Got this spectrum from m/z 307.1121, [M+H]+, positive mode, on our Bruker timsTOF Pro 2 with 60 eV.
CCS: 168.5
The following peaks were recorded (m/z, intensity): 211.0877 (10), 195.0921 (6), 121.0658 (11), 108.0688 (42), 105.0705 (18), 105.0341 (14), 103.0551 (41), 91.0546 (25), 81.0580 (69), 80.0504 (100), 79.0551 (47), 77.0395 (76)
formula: C15H18N2O3S
smiles: CCc1ccc(OC)c(S(=O)(=O)Nc2cccc(C)n2)c1
